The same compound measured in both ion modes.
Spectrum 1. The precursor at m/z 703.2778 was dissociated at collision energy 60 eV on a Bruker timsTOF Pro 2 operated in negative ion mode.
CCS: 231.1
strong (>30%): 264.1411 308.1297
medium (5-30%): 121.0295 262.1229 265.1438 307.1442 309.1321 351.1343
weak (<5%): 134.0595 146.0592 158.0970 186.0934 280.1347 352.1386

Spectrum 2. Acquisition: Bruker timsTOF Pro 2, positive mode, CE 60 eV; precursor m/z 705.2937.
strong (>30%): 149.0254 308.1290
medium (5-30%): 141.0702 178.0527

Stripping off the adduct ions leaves 352.1425 from 703.2778 as [2M-H]-; 352.1432 from 705.2937 as [2M+H]+.
FORMULA: C20H20N2O4
FRAGMENTS: from the [2M-H]- precursor, 351.1343 C20H19N2O4-; 308.1297 C19H18NO3-; 264.1411 C18H18NO-; 262.1229 C18H16NO-; 121.0295 C7H5O2-
SMILES: NC(=O)C1(c2ccccc2)CCN(C(=O)c2ccc(C(=O)O)cc2)CC1
